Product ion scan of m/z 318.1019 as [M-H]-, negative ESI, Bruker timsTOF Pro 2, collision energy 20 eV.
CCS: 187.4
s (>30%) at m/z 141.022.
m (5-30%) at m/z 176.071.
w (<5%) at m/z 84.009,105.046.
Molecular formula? C16H18ClN3O2. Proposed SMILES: Clc1c(NC(=O)NC(CO)Cc2ccccc2)ccnc1C.
